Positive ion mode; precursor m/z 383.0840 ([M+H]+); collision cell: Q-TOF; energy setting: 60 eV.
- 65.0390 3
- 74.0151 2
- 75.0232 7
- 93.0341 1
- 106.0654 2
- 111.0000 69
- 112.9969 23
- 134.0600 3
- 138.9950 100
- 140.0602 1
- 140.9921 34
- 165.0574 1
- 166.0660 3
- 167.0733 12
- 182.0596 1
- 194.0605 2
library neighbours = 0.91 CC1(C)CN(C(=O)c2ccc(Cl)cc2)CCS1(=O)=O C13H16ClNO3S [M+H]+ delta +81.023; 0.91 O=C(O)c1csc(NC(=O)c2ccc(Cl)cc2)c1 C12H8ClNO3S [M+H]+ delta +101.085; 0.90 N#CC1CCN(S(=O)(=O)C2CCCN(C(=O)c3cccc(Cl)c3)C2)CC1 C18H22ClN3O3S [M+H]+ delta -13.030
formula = C17H19ClN2O4S
precursor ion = C17H20ClN2O4S+
smiles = CCOc1ccc(NC(=O)c2ccccc2Cl)cc1S(=O)(=O)N(C)C
